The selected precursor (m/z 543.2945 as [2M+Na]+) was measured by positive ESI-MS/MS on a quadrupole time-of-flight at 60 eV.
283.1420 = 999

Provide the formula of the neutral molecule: C15H20N2O2. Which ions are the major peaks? 283.1420 C15H20N2NaO2+.
